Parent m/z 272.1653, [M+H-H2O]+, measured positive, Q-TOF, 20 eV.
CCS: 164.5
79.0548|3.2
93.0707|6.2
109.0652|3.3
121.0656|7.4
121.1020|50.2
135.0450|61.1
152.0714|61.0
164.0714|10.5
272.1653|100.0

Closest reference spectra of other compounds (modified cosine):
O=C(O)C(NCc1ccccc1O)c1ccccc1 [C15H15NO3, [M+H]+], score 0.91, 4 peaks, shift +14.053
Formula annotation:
C17H23NO3
What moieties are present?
amide; alcohol; methoxy; benzene ring
Suggested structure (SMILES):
O=C(NCCC1(O)CC2CCC1C2)c1cccc(OC)c1
